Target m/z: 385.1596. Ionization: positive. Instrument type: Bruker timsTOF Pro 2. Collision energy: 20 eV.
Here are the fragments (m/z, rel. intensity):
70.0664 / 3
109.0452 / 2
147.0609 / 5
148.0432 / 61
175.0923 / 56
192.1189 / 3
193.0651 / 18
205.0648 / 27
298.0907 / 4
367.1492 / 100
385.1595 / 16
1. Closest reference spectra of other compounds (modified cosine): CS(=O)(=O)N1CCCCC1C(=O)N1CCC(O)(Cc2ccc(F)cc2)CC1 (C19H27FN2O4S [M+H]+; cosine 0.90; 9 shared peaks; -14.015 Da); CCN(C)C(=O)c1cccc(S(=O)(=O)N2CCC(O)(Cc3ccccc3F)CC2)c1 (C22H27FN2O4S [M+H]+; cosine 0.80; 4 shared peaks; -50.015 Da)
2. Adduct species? [M+H]+
3. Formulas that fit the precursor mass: C18H25FN2O4S (+1.1 ppm), C21H24N2O3S (+4.1 ppm), C11H22F2N8O3S (+5.1 ppm); 111 CHNOPSFCl formulas within 10 ppm
4. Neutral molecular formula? C18H25FN2O4S
5. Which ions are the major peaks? 367.1492 C18H24FN2O3S+; 192.1189 C12H15FN+; 175.0923 C12H12F+; 148.0432 C5H10NO2S+; 147.0609 C10H8F+; 70.0664 C4H8N+
6. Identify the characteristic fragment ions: 109.0452 = fluorobenzyl, 70.0664 = pyrrolinium (proline/pyrrolidine immonium)
7. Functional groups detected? amide, alcohol, sulfonamide, benzene ring, piperidine, pyrrolidine, aryl fluoride
8. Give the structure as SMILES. CS(=O)(=O)N1CCCC1C(=O)N1CCC(O)(Cc2cccc(F)c2)CC1
